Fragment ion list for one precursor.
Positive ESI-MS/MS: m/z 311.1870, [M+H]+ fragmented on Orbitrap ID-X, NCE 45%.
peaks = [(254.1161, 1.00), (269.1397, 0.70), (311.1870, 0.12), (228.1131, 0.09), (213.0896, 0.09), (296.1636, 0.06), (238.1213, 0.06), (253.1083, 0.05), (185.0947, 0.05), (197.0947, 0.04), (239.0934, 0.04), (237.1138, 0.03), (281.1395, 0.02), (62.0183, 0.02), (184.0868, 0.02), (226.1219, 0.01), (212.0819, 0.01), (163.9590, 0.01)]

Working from [M+H]+: M = 311.1870 - 1.0073 = 310.1797 Da.
Q: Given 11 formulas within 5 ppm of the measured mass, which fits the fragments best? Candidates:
C10H24ClFN8 +0.2 ppm, 86%
C18H22N4O +1.2 ppm, 96%
C8H20F2N10O +2.5 ppm, 86%
Most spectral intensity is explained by C18H22N4O; it sits at +1.2 ppm with RDBE 10.
Fragment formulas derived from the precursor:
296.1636 C17H20N4O+, loss of a methyl radical (CH3)
269.1397 C15H17N4O+, loss of propene (C3H6)
254.1161 C14H14N4O+, loss of C4H9
253.1083 C14H13N4O+, loss of C4H10
185.0947 C11H11N3+, loss of C7H12NO
All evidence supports C18H22N4O with the connectivity COc1ccccc1-c1c(C)nn2c(NC(C)C)cc(C)nc12.
